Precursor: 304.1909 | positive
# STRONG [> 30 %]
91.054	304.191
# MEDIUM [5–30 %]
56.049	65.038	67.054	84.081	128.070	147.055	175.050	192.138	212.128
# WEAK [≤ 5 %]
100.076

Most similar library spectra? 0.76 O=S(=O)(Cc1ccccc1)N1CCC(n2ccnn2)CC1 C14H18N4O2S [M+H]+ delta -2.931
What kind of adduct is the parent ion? [M+H]+
Which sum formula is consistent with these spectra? C18H25NO3
Annotate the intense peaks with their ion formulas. 212.128 C11H18NO3+, 192.138 C12H18NO+, 128.070 C6H10NO2+, 91.054 C7H7+, 84.081 C5H10N+, 67.054 C5H7+, 65.038 C5H5+, 56.049 C3H6N+
Neutral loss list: C7H8 (toluene) to 212.128
Rings/DBs: 7
Translate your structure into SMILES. c1ccc(COC2CCN(C(=O)C3CCCOC3)CC2)cc1
Which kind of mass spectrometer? Orbitrap ID-X, MSn scans merged into one pseudo-MS2
CE: NCE 15/20/30/40/60 merged
